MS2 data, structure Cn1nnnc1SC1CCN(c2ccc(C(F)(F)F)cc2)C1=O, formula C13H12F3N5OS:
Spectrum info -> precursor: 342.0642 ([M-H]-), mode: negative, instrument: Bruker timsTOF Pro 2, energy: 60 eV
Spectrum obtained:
strong (>30%): 70.9963 184.0373 196.0038 215.0014 224.0309 225.0397 225.0457
medium (5-30%): 70.9993 72.9750 98.0064 112.9927 112.9979 195.0051 205.0473 216.0109 225.9925 226.0473 229.0175 229.0249 230.0249
